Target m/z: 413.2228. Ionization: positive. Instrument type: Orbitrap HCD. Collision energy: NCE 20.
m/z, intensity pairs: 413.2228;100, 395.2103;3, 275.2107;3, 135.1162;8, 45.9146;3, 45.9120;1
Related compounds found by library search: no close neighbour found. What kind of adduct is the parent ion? [M+H]+. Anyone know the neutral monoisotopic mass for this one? 412.2151. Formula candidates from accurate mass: C27H28N2O2 (+1.1 ppm), C17H37N2O5PS (-1.3 ppm), C19H38ClO5P (+2.4 ppm); 42 CHNOPSFCl formulas within 5 ppm. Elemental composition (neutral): C27H28N2O2. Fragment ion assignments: 395.2103 C27H27N2O+; 135.1162 C10H15+. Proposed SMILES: CC(C)Oc1ccc(-n2cnc3cc(C=Cc4ccc(C(C)(C)O)cc4)ccc32)cc1. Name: (E)-LHF-535.
